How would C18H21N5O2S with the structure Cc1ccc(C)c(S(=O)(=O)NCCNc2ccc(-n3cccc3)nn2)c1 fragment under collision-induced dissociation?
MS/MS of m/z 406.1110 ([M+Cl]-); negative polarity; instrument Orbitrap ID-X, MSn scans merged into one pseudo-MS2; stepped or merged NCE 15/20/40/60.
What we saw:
m/z	INTENSITY	annotation
184.043	100
370.132	60	C18H20N5O2S-
159.067	35	C8H7N4-
120.081	8
79.981	7	H2NO2S-
78.973	5	HNO2S-
66.035	4	C4H4N-
